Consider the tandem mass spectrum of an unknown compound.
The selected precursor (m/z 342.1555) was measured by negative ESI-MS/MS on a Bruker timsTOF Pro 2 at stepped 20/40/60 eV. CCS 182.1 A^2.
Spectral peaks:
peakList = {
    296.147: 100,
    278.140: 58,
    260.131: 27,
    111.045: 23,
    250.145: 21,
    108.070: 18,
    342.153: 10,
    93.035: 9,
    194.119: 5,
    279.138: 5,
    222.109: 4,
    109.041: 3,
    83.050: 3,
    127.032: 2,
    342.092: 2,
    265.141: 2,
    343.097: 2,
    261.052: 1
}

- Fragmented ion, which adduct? [M+HCOO]-
- Molecular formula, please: C15H23NO5
- SMILES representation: O=C(NC1CCOC(C2CC2)C1)C1=CC(O)C(O)C(O)C1
